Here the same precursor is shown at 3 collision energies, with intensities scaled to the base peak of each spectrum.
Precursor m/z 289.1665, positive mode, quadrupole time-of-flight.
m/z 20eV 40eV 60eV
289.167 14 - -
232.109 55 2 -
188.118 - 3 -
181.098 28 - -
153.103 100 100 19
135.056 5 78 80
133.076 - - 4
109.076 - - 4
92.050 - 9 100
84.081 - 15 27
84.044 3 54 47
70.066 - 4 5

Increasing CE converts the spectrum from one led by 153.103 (C8H13N2O+) to one led by 92.050 (C6H6N+).
Precursor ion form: [M+H]+. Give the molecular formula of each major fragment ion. 232.109 C12H14N3O2+; 181.098 C9H13N2O2+; 153.103 C8H13N2O+; 135.056 C7H7N2O+; 92.050 C6H6N+; 84.081 C5H10N+; 84.044 C4H6NO+. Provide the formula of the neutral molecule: C15H20N4O2. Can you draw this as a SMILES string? c1ccc(C)nc1NC(=O)C1CCCN1C(=O)N1CCC1. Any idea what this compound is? (2S)-1-(azetidine-1-carbonyl)-N-(6-methylpyridin-2-yl)pyrrolidine-2-carboxamide.
